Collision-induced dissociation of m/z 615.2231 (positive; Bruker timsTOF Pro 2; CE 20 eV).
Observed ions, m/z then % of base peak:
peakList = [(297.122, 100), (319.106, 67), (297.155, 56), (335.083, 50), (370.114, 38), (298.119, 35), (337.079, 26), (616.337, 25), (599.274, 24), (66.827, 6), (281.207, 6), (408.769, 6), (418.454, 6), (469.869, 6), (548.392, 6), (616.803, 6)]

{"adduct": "[2M+Na]+", "formula": "C17H16N2O3", "precursor_ion": "C34H32N4NaO6+", "fragments": "319.106 C17H16N2NaO3+"}
